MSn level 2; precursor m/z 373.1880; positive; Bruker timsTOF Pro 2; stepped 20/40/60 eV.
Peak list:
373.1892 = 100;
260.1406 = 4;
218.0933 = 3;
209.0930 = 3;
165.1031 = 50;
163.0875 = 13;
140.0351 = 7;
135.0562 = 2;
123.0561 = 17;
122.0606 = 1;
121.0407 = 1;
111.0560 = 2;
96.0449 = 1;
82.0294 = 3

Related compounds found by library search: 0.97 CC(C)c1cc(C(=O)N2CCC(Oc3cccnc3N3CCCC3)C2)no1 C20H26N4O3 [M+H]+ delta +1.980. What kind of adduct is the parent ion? [M+H]+. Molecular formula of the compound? C19H24N4O4. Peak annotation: 165.1031 C9H13N2O+, 163.0875 C9H11N2O+, 123.0561 C6H7N2O+. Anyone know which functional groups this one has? amide; methoxy; pyridine; pyrrolidine. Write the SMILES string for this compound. COCc1cc(C(=O)N2CCC(Oc3cccnc3N3CCCC3)C2)no1.
